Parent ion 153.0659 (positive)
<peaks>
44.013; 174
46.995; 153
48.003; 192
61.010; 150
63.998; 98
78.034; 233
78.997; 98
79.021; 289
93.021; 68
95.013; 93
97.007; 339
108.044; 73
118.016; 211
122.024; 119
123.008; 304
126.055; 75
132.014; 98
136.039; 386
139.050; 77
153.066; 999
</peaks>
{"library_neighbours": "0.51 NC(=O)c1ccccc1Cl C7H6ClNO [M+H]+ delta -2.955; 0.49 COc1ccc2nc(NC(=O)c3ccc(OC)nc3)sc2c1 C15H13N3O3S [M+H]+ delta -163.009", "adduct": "[M+H]+", "formula": "C7H8N2O2", "precursor_ion": "C7H9N2O2+", "fragments": "136.039 C7H6NO2+, 122.024 C6H4NO2+, 118.016 C6H2N2O+, 78.034 C5H4N+, 44.013 CH2NO+", "name": "6-METHOXYNICOTINAMIDE", "smiles": "n1cc(C(N)=O)ccc1OC", "instrument": "Orbitrap ID-X", "collision_energy": "stepped or merged NCE 20/45/60"}
